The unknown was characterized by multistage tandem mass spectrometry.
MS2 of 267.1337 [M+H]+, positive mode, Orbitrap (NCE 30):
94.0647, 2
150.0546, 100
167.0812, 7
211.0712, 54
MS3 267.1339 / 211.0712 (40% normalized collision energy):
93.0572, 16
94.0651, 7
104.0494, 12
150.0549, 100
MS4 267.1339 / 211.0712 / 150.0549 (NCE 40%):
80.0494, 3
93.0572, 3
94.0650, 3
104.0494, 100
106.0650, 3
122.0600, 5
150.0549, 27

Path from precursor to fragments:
C13H19N2O4+, minus C4H8 gives C9H11N2O4+, minus CH3NO2 gives C8H8NO2+
- Formula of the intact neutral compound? C13H18N2O4
- Best-matching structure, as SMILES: CC(C)(C)OC(=O)NC(Cc1ccncc1)C(=O)O
